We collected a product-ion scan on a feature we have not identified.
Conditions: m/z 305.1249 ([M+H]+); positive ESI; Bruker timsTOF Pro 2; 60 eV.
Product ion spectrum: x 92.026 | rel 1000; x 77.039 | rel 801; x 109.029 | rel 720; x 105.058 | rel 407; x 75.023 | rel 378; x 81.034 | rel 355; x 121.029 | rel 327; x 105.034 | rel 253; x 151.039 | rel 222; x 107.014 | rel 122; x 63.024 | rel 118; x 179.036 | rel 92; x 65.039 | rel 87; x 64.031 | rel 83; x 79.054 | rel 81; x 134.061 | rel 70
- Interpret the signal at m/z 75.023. C6H3+
- Loss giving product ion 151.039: C6H10N4O
- Structurally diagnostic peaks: 105.034 = benzoyl, 77.039 = phenyl
- Identify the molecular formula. C14H16N4O4
- Any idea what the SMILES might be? OC(=O)COc1cccc(C(=O)N(C)Cc2cn(C)nn2)c1
- Any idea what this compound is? 2-(3-{methyl[(1-methyl-1H-1,2,3-triazol-4-yl)methyl]carbamoyl}phenoxy)acetic acid
